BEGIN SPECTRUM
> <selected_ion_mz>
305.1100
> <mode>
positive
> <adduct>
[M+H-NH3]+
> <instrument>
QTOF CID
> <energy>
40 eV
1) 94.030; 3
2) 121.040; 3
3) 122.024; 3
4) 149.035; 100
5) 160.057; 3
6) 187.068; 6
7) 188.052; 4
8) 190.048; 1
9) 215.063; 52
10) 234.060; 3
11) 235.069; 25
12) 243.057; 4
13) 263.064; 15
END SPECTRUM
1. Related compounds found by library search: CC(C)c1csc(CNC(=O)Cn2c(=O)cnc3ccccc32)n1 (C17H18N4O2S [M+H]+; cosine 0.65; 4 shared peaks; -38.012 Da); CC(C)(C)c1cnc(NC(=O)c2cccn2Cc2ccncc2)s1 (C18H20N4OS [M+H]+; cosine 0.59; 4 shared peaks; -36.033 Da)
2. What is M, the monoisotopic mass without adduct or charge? 321.1289
3. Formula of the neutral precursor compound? C16H17F2N3O2
4. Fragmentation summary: 263.064 C13H9F2N2O2+; 243.057 C13H8FN2O2+; 235.069 C12H9F2N2O+; 234.060 C12H8F2N2O+; 187.068 C8H9F2N2O+; 149.035 C7H5N2O2+; 122.024 C6H4NO2+
5. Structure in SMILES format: CCCOc1cncc(NC(=O)C(N)c2ccc(F)cc2F)c1
